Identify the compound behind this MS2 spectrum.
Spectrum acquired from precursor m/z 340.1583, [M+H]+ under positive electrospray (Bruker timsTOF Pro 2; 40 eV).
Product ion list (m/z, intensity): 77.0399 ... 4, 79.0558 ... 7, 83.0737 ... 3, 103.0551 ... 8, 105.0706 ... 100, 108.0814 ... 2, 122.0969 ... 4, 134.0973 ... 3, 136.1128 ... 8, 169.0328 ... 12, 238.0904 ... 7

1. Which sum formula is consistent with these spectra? C17H25NO4S
2. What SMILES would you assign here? c1ccc(S(=O)(=O)N2CCCC2C2COCCC2O)c(CC)c1
